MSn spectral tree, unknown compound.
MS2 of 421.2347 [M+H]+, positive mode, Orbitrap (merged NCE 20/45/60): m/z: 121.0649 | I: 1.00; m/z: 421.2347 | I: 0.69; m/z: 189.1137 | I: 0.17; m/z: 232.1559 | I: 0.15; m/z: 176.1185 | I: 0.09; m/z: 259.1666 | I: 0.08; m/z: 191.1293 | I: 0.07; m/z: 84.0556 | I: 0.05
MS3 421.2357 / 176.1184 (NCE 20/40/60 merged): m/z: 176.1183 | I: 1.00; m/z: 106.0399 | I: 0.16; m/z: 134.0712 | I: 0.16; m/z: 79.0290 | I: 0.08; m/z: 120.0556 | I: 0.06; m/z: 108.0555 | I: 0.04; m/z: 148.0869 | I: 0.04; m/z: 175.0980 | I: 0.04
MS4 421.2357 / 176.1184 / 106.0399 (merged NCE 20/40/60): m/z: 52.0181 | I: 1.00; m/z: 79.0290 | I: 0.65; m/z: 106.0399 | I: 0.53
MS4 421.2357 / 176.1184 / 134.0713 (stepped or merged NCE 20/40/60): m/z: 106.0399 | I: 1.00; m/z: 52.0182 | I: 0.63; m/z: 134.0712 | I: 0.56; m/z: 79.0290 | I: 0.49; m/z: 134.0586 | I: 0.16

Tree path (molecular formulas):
C23H29N6O2+, minus C13H15N3O2 gives C10H14N3+, minus C5H10 gives C5H4N3+
C23H29N6O2+, minus C13H15N3O2 gives C10H14N3+, minus C3H6 gives C7H8N3+
- Which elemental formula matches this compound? C23H28N6O2
- What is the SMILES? COc1ccc(CCC(=O)Nc2cnn(-c3ncncc3N3CCC(C)CC3)c2)cc1
- Which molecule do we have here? 3-(4-METHOXYPHENYL)-N-{1-[5-(4-METHYLPIPERIDIN-1-YL)PYRIMIDIN-4-YL]-1H-PYRAZOL-4-YL}PROPANAMIDE
